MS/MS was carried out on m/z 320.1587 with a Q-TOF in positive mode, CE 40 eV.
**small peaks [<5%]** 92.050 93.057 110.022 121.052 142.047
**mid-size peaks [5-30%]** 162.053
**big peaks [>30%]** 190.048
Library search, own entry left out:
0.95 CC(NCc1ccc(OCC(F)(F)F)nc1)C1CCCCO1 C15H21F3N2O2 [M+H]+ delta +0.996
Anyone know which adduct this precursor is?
[M+H]+
Molecule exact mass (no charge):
319.1508
Write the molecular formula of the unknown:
C14H20F3N3O2
What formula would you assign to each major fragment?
190.048 C8H7F3NO+, 162.053 C7H7F3N+, 142.047 C7H6F2N+
m/z 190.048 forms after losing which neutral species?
C6H14N2O
functional_groups:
amide; tertiary amine; pyridine; trifluoromethyl
Suggested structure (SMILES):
CC(C)NC(=O)CN(C)Cc1ccc(OCC(F)(F)F)nc1
